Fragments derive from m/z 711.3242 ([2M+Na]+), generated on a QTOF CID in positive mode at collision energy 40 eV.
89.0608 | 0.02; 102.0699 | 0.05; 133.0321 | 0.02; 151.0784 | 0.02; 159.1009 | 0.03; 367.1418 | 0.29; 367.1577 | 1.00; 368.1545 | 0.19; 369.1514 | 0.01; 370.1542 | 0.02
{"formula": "C18H24N4OS", "precursor_ion": "C36H48N8NaO2S2+"}
